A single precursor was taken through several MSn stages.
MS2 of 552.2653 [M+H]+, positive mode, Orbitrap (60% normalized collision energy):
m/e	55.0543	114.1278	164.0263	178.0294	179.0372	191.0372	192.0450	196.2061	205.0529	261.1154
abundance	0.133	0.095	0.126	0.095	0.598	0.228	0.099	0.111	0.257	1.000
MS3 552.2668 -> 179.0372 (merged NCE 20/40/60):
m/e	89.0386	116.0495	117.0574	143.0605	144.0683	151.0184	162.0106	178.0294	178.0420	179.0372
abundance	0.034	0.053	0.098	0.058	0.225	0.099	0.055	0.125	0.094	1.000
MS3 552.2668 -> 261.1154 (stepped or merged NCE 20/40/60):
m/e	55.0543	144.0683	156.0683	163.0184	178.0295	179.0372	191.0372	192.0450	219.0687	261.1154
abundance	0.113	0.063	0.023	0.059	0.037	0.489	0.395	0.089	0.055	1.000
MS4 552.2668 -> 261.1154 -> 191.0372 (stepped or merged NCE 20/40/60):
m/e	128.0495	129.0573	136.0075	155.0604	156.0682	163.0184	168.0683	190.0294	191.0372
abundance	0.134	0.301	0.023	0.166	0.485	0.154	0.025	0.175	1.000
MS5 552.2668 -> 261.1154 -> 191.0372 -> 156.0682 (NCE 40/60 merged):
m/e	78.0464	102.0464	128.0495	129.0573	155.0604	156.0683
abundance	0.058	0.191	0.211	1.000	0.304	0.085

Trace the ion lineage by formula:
C31H40Cl2N5+ -(C22H32ClN3)-> C9H8ClN2+
C31H40Cl2N5+ -(C16H22ClN3)-> C15H18ClN2+ -(C5H10)-> C10H8ClN2+ -(Cl)-> C10H8N2+
formula	C31H39Cl2N5
smiles	CN(CCCCCCNc1ccnc2cc(Cl)ccc12)CCCCCCNc1ccnc2cc(Cl)ccc12
